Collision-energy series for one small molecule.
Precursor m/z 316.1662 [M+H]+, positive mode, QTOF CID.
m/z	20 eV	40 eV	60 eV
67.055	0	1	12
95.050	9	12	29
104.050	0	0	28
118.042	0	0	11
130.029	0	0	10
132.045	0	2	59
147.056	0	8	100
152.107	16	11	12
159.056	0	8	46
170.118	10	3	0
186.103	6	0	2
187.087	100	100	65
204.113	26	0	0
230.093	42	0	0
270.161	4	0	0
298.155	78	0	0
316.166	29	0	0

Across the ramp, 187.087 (C11H11N2O+) is the base peak at the low end and 147.056 (C8H7N2O+) at the high end.
Main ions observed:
298.155 C17H20N3O2+; 230.093 C12H12N3O2+; 204.113 C11H14N3O+; 187.087 C11H11N2O+; 170.118 C9H16NO2+; 159.056 C9H7N2O+; 152.107 C9H14NO+; 147.056 C8H7N2O+
Assigned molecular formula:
C17H21N3O3
Please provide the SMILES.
CC(Cn1ncc2ccccc2c1=O)NC(=O)C1(O)CCCC1
Name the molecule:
1-hydroxy-N-[1-(1-oxo-1,2-dihydrophthalazin-2-yl)propan-2-yl]cyclopentane-1-carboxamide
